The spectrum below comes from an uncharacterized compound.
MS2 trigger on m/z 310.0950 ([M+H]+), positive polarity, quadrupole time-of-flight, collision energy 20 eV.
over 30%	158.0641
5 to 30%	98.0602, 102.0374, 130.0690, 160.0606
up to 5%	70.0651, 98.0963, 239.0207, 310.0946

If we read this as [M+H]+, the neutral should be 310.0950 - 1.0073 = 309.0877 Da.
Taking C10H14F3N5OS from the 51 candidates at 10 ppm (+2.0 ppm error, RDBE 5).
Fragment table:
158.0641 C7H12NOS+, loss of C3H3F3N4
130.0690 C6H12NS+, loss of C4H3F3N4O
102.0374 C4H8NS+, loss of C6H7F3N4O
98.0602 C5H8NO+, loss of C5H7F3N4S
Best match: CC(Sc1nnnn1CC(F)(F)F)C(=O)N1CCCC1 [C10H14F3N5OS]
